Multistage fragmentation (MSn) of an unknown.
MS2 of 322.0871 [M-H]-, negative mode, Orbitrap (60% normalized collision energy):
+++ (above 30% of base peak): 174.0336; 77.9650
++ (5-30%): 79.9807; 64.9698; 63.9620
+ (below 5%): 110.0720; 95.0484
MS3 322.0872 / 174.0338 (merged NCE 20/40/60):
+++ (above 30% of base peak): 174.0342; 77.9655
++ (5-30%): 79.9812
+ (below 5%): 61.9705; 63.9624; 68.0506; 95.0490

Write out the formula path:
C14H16N3O4S-, minus C9H8O2 gives C5H8N3O2S-
Formula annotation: C14H17N3O4S
Candidate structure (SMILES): Cc1cnn(C)c1S(=O)(=O)NCc1ccccc1CC(=O)O
